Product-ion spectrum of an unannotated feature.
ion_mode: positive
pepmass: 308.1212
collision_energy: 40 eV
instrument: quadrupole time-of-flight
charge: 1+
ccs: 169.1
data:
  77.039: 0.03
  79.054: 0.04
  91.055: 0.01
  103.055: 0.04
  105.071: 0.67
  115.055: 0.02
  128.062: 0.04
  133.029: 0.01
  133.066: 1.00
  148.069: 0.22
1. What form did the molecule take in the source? [M+H]+
2. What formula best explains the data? C15H15F2N3O2
3. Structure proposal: O=C(Nc1ccn(CC(F)F)n1)C1CCOc2ccccc21
